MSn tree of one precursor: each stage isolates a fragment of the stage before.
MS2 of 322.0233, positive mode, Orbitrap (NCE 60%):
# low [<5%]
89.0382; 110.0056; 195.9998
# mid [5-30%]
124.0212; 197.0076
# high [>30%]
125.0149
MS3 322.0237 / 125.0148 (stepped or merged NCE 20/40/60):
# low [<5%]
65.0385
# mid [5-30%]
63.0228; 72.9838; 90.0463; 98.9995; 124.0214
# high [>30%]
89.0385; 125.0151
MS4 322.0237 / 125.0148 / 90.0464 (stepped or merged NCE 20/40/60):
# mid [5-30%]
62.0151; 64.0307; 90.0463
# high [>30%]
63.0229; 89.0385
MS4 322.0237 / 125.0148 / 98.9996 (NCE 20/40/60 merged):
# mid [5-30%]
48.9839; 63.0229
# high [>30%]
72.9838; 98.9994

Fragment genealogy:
C14H13ClN3S2+, minus C7H7N3S2 gives C7H6Cl+, minus Cl gives C7H6+
C14H13ClN3S2+, minus C7H7N3S2 gives C7H6Cl+, minus C2H2 gives C5H4Cl+
{"adduct": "[M+H]+", "formula": "C14H12ClN3S2", "smiles": "Cn1c(SCc2ccccc2Cl)nnc1-c1cccs1"}
